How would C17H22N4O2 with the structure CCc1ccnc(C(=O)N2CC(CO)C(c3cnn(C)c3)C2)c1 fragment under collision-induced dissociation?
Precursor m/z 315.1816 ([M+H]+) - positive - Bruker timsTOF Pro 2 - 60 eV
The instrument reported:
strong (>30%): 106.066 77.039
medium (5-30%): 95.061 79.055
weak (<5%): 132.069 131.061 124.076 94.066 80.050
